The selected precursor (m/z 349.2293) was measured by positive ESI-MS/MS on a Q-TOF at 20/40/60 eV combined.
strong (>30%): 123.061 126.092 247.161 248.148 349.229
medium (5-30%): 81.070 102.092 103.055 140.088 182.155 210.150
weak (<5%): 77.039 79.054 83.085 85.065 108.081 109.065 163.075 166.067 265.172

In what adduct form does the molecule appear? [M+H]+
Which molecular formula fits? C20H29FN2O2
What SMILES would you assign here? CC(C)(C)C(=O)NC1CCC(C(=O)NCCc2cccc(F)c2)CC1
